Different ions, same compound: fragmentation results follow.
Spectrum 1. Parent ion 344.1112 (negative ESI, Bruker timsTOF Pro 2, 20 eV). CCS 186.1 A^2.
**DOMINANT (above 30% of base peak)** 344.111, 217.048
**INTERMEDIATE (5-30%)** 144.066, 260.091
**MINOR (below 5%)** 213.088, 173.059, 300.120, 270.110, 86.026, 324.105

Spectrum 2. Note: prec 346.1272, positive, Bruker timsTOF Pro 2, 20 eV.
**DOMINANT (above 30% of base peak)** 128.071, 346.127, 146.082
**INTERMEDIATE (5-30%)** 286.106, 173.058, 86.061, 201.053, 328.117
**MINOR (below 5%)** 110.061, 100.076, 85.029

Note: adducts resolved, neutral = 345.1185 from 344.1112 as [M-H]-; 345.1199 from 346.1272 as [M+H]+.
Suggest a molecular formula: C16H18F3NO4. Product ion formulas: from the [M+H]+ precursor, 286.106 C14H15F3NO2+, 173.058 C9H8F3+, 146.082 C6H12NO3+, 128.071 C6H10NO2+, 86.061 C4H8NO+. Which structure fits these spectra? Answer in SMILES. O=C(O)CC1CN(C(=O)CCc2ccc(C(F)(F)F)cc2)CCO1.
